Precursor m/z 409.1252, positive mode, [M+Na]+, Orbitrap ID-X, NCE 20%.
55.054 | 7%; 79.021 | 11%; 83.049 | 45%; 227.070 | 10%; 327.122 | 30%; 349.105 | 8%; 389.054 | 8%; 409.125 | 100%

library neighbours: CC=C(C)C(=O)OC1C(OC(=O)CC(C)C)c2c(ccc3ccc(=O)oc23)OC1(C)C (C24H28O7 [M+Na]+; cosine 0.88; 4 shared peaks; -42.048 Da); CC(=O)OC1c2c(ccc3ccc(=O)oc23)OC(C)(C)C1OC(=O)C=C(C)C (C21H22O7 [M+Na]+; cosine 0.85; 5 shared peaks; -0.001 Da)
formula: C21H22O7
precursor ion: C21H22NaO7+
